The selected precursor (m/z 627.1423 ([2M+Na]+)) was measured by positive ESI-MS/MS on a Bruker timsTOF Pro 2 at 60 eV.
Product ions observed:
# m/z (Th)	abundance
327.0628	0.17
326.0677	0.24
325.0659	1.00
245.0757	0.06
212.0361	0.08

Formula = C12H18N2O3S2
Groups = sulfone; urea; thiophene
Smiles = CS(=O)(=O)CC1(CNC(=O)NCc2cccs2)CC1
